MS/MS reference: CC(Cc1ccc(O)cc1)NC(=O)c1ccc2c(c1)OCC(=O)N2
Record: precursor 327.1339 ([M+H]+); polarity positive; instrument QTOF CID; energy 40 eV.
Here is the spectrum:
107.050 / 100, 176.035 / 32, 135.081 / 13, 148.040 / 10, 150.055 / 6, 77.039 / 3
